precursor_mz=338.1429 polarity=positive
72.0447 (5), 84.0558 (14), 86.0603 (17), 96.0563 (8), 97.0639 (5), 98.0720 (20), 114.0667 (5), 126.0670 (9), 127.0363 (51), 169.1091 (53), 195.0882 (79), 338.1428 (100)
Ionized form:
[M+H]+
Monoisotopic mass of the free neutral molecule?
337.1350
What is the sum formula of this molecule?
C15H17F2N5O2
Product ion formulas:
195.0882 C8H11N4O2+; 127.0363 C7H5F2+; 114.0667 C4H8N3O+; 98.0720 C4H8N3+; 86.0603 C4H8NO+; 84.0558 C3H6N3+; 72.0447 C3H6NO+
How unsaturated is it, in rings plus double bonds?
9
2D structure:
C1COC(c2nncn2C)CN1C(=O)NCc1ccc(F)c(F)c1
MS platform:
Bruker timsTOF Pro 2
Which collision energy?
stepped 20/40/60 eV
CCS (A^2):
172.1
